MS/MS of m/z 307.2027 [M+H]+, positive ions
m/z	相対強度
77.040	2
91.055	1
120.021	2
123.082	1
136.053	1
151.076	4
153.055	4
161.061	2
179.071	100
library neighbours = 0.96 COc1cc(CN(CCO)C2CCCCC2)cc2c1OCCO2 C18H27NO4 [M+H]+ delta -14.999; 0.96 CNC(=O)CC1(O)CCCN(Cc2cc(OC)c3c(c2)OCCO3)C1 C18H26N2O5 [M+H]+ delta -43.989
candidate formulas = C14H27FN2O4 (-0.2 ppm), C17H26N2O3 (+3.5 ppm), C12H27ClN6O (+6.3 ppm), C12H24F2N6O (-8.3 ppm), C22H26O (-9.6 ppm); 15 CHNOPSFCl formulas within 10 ppm
formula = C17H26N2O3
name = [(8-methoxy-2,3-dihydro-1,4-benzodioxin-6-yl)methyl][(1-methylpiperidin-3-yl)methyl]amine
smiles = c12c(OC)cc(CNCC3CCCN(C)C3)cc1OCCO2
instrument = Bruker timsTOF Pro 2
collision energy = 40 eV
